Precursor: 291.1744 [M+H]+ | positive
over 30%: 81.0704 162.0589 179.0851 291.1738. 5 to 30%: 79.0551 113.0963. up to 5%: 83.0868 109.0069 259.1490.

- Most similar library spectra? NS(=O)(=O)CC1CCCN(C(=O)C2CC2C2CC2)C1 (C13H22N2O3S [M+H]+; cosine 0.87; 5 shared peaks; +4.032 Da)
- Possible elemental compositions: C13H26N2O3S (+2.4 ppm), C16H22F4 (+4.7 ppm), C15H27ClO3 (+7.8 ppm); 13 CHNOPSFCl formulas within 10 ppm
- What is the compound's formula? C13H26N2O3S
- Proposed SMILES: COC1CCC(NS(=O)(=O)N2CCCCCC2)CC1
- Which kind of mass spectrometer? Bruker timsTOF Pro 2
- Which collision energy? 20 eV
- CCS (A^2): 168.9
